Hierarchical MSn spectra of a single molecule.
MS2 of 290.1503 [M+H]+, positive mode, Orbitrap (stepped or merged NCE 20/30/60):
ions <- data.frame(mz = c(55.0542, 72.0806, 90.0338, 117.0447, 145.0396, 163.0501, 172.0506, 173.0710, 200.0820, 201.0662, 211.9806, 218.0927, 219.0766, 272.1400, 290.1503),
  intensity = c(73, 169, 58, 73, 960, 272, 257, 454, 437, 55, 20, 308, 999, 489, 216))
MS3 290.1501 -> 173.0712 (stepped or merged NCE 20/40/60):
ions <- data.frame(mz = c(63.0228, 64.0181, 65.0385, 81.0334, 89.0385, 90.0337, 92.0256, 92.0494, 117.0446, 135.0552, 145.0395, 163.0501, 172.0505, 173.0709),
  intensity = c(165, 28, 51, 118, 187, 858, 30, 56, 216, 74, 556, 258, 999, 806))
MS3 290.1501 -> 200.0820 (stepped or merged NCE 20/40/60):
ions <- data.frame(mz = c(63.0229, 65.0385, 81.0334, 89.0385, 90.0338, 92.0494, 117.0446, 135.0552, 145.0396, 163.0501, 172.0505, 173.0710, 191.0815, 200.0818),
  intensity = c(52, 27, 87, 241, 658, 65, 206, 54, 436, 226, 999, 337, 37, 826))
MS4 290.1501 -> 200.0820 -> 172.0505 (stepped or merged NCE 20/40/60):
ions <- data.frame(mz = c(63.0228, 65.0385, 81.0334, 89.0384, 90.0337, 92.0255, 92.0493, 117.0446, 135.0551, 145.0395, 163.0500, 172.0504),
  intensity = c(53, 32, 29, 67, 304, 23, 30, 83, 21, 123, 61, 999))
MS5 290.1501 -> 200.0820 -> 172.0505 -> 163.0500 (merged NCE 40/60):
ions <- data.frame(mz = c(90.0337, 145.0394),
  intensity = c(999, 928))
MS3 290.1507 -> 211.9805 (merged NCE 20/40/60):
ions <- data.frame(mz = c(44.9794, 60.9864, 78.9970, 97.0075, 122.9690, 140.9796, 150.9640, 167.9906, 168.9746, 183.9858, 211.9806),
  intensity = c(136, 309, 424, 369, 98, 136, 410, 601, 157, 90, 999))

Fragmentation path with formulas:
C15H20N3O3+ -(C5H11NO2)-> C10H9N2O+
C15H20N3O3+ -(C4H10O2)-> C11H10N3O+ -(C2H4)-> C9H6N3O+
Formula	C15H19N3O3
Smiles	CCn1nc(C(=O)NC(C)(C)CO)c(=O)c2ccccc21
